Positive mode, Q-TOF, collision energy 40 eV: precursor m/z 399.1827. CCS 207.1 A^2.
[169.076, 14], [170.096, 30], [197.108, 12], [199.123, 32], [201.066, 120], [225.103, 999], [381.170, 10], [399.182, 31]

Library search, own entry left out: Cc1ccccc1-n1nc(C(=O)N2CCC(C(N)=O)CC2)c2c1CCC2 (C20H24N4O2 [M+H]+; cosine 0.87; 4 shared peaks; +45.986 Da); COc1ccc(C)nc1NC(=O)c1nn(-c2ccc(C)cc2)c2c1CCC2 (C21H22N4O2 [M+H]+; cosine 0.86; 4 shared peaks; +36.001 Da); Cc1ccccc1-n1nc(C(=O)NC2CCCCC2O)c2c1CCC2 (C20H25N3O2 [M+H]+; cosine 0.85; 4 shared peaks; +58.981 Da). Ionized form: [M+H]+. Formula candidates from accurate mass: C24H22N4O2 (+2.9 ppm), C20H28ClFN2O3 (-4.6 ppm), C14H26N10S2 (-7.3 ppm), C15H32Cl2N6S (-8.0 ppm), C20H18N10 (+9.6 ppm); 104 CHNOPSFCl formulas within 10 ppm. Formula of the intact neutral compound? C24H22N4O2. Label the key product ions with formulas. 225.103 C14H13N2O+; 201.066 C11H9N2O2+; 199.123 C13H15N2+. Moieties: amide; benzene ring; pyridine; pyrazole. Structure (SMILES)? c12c(C(=O)Nc3cccc4c(=O)n(C)ccc34)nn(-c3ccccc3C)c1CCC2.
